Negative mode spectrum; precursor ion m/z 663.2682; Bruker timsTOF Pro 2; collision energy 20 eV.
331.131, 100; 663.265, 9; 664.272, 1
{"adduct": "[2M-H]-", "formula": "C17H20N2O5", "fragments": "331.131 C17H19N2O5-"}
